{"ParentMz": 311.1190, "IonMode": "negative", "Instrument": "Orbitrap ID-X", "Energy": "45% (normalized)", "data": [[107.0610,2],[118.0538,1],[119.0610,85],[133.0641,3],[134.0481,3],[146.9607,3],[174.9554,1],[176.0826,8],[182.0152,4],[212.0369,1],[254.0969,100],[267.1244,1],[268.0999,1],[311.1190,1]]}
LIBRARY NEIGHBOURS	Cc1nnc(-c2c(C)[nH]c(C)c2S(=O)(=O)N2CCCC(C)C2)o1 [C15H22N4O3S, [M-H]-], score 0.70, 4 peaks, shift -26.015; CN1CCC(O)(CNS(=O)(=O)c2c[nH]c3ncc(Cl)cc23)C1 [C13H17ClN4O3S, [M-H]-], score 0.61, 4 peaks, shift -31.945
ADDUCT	[M-H]-
FORMULA	C13H20N4O3S
RDBE	6
SMILES	CCC(C)NS(=O)(=O)c1c(C)[nH]c(C)c1-c1nnc(C)o1
NAME	N-(BUTAN-2-YL)-2,5-DIMETHYL-4-(5-METHYL-1,3,4-OXADIAZOL-2-YL)-1H-PYRROLE-3-SULFONAMIDE
